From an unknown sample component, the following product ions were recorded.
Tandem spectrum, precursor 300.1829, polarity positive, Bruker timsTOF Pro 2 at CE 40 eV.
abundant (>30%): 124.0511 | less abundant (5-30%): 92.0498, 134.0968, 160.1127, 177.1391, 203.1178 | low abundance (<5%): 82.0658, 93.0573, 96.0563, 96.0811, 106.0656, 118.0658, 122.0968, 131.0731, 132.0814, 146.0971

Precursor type [M+H]+; M(neutral) = 300.1829 - 1.0073 = 299.1756 Da.
The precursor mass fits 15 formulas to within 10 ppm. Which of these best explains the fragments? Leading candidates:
C13H22FN5O2 -0.4 ppm, 95%
C14H26N3O2P -2.1 ppm, 94%
C16H21N5O +3.4 ppm, 99%
Chosen: C16H21N5O. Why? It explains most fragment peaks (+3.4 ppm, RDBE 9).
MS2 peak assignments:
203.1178 C12H15N2O+, loss of C4H7N3
177.1391 C11H17N2+, loss of C5H5N3O
134.0968 C9H12N+, loss of C7H10N4O
124.0511 C5H6N3O+, loss of C11H16N2
92.0498 C6H6N+, loss of C10H16N4O
The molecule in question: N-(1-methyl-1H-pyrazol-5-yl)-4-[(pyridin-3-yl)methyl]piperidine-1-carboxamide (C16H21N5O), SMILES Cn1nccc1NC(=O)N1CCC(Cc2cccnc2)CC1.
A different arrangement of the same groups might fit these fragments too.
